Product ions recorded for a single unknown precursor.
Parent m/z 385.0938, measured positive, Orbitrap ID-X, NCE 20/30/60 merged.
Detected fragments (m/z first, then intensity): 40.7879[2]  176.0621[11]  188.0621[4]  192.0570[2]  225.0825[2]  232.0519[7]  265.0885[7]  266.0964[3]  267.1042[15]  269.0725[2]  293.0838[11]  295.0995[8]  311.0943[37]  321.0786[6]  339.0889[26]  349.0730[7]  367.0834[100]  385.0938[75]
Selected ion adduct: [M+H]+. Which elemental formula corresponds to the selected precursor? C18H14FN4O5+. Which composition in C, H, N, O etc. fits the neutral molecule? C18H13FN4O5. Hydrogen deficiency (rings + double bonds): 14. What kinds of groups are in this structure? carboxylic acid; phenol; aniline nitrogen; benzene ring; pyrimidine; aryl fluoride. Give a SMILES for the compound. O=C(O)c1ccc(Nc2nc(Nc3ccc(O)c(C(=O)O)c3)ncc2F)cc1.
